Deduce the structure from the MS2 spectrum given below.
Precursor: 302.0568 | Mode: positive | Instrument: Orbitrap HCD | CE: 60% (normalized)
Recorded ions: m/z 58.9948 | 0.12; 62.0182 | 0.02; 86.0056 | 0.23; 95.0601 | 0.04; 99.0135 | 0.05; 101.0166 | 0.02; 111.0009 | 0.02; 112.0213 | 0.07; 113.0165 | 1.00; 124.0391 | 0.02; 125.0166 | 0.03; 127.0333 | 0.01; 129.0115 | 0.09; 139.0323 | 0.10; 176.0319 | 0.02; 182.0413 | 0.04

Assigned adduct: [M+H]+. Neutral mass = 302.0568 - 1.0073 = 301.0495 Da.
5 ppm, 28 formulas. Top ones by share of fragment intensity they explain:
C12H10F3N3OS -0.5 ppm, 99%
C8H17FN3O2PS2 +3.8 ppm, 100%
C9H11F4N3O2S -4.3 ppm, 98%
The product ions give C12H10F3N3OS and C8H17FN3O2PS2 the same support; formula: C12H10F3N3OS (-0.5 ppm, RDBE 8).
Observed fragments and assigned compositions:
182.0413 C9H6F2NO+, loss of C3H5FN2S
139.0323 C6H7N2S+, loss of C6H4F3NO
113.0165 C4H5N2S+, loss of C8H6F3NO
112.0213 C5H6NS+, loss of C7H5F3N2O
86.0056 C3H4NS+, loss of C9H7F3N2O
Product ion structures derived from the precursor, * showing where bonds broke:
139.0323 *C1CN(c2nccs2)C1
86.0056 *c1nccs1
The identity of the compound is FC(F)(F)c1cc(OC2CN(c3nccs3)C2)ccn1, formula C12H10F3N3OS.
